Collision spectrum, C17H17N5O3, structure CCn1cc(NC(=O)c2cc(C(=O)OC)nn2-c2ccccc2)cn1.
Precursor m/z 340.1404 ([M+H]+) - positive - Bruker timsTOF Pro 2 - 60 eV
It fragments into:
strong (>30%): 89.039 116.050 142.053
medium (5-30%): 77.039 110.036 114.034 115.042 141.045 171.056 197.035
weak (<5%): 104.026 110.072 115.055 138.067 169.040 229.062
Ion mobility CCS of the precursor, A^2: 190.3
